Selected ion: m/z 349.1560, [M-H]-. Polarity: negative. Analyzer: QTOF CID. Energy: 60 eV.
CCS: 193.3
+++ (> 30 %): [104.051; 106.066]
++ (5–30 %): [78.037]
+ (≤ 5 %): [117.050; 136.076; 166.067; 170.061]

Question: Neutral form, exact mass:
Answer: 350.1630
Question: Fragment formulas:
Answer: 170.061 C11H8NO-, 106.066 C7H8N-, 104.051 C7H6N-
Question: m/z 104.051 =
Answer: C7H6N-
Question: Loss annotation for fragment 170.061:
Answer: C10H13NO2
Question: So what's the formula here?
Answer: C21H22N2O3
Question: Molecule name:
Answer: N-[4-(methoxymethyl)phenyl]-4-(5-phenyl-1,3-oxazol-2-yl)butanamide
Question: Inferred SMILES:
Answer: COCc1ccc(NC(=O)CCCc2ncc(-c3ccccc3)o2)cc1
